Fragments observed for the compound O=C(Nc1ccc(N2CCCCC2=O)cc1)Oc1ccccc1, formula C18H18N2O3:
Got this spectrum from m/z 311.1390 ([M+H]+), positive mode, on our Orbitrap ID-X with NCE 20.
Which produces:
95.0490[14]
106.0650[21]
217.0972[40]
311.1388[100]
